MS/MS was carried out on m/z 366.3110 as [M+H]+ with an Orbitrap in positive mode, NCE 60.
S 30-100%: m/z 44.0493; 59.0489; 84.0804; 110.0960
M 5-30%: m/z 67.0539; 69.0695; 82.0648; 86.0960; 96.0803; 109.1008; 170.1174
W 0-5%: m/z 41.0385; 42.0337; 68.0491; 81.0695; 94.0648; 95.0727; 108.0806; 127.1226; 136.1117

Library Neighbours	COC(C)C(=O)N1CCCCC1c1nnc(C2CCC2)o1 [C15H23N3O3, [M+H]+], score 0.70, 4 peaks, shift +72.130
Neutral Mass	365.3042
Candidate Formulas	C21H39N3O2 (-1.4 ppm), C14H36FN9O (+2.8 ppm), C14H39N9S (-3.3 ppm); 5 CHNOPSFCl formulas within 5 ppm
Formula	C21H39N3O2
Diagnostic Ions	84.0804 = tetrahydropyridinium (piperidine type)
Groups	amide, tertiary amine, piperidine
Smiles	CCC(OC1CCCC1)C(=O)NCC1(N2CCCCC2)CCN(C)CC1
